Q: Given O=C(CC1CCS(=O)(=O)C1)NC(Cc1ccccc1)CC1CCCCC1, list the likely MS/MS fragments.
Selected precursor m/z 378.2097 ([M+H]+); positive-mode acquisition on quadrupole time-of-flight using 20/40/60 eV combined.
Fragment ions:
Peak m/z	int
91.055	1000
97.101	200
105.070	405
119.086	133
133.032	216
161.027	499
178.054	301
378.211	785
CCS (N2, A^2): 194.2
